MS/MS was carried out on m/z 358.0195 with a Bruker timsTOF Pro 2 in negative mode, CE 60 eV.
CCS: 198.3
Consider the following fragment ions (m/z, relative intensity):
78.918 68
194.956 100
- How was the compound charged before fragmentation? [M-H]-
- Chemical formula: C16H14BrN3O2
- What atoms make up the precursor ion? C16H13BrN3O2-
- Peak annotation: 194.956 C7H4BrN2-, 78.918 Br-
- Any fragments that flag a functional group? 78.918 = bromide
- Putative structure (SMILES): O=C(NCc1cccc(CO)c1)c1c[nH]c2ncc(Br)cc12
